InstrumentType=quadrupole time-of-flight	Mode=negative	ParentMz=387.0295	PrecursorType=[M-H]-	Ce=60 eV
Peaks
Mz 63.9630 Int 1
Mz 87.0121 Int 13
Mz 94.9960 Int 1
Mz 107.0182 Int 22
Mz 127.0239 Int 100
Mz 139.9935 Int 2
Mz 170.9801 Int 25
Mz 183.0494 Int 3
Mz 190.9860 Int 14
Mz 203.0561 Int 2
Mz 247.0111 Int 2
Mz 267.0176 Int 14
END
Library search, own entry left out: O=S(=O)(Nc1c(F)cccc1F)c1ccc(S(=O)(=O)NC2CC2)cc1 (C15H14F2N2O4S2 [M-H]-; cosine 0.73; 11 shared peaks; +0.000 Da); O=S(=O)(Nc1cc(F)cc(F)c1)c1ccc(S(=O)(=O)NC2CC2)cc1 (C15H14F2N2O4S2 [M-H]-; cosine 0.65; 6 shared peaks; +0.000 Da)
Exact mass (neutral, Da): 388.0363
Give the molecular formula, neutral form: C15H14F2N2O4S2
Notes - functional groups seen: aniline nitrogen; sulfonamide; benzene ring; aryl fluoride
Assigned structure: Fc1cccc(F)c1NS(=O)(=O)c1cccc(S(=O)(=O)NC2CC2)c1
